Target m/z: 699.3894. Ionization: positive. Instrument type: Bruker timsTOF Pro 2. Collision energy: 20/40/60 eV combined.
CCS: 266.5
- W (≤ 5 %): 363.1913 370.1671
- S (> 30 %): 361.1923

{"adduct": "[2M+H]+", "formula": "C20H23N5O", "precursor_ion": "C40H47N10O2+"}
